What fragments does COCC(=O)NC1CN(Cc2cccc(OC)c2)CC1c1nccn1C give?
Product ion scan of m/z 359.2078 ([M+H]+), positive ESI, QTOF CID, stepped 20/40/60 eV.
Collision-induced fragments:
-----
359.209/999 <C19H27N4O3+>
270.161/48 <C16H20N3O+>
241.134/28 <C15H17N2O+>
210.124/95 <C10H16N3O2+>
148.087/30 <C8H10N3+>
135.092/23 <C8H11N2+>
121.071/912
109.077/23 <C6H9N2+>
106.048/33
91.055/138 <C7H7+>
78.047/21 <C6H6+>
77.039/35 <C6H5+>
-----
Ion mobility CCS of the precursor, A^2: 188.8
